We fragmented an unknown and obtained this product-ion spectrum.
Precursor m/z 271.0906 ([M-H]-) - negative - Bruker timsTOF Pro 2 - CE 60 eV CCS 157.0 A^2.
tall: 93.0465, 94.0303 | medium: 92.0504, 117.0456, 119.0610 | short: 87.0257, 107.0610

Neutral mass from [M-H]-: 271.0906 + 1.0073 = 272.0979 Da.
28 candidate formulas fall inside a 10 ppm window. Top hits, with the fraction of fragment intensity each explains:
C15H16N2OS -1.7 ppm, 100%
C12H14F2N2O3 +2.3 ppm, 100%
C10H11F3N6 -6.8 ppm, 100%
Tied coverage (C12H14F2N2O3 / C10H11F3N6). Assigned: C12H14F2N2O3 | +2.3 ppm | RDBE 6
So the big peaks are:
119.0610 C7H7N2-, loss of C5H6F2O3
117.0456 C7H5N2-, loss of C5H8F2O3
94.0303 C5H4NO-, loss of C7H9F2NO2
87.0257 C4H4FO-, loss of C8H9FN2O2
Candidate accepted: CC1(C(F)F)CN(c2ncccc2C(=O)O)CCO1, C12H14F2N2O3.
